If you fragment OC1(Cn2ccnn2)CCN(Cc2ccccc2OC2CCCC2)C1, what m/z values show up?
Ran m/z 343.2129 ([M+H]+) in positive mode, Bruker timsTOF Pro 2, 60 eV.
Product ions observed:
x = [107.0499, 77.0389, 79.0545]
I = [100, 41, 25]
